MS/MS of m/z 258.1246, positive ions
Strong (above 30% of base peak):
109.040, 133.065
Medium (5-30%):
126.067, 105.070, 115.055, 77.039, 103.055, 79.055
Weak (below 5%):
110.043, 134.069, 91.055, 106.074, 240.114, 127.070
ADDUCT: [M+H]+
NEUTRAL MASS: 257.1164
CANDIDATE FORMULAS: C12H20NO3P (-2.9 ppm), C14H15N3O2 (+3.5 ppm), C10H21ClFNO3 (-8.1 ppm); 17 CHNOPSFCl formulas within 10 ppm
FORMULA: C14H15N3O2
SMILES: Cn1ccc(C(=O)NC2c3ccccc3CC2O)n1
INSTRUMENT: Bruker timsTOF Pro 2
COLLISION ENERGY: stepped 20/40/60 eV
CCS: 156.4
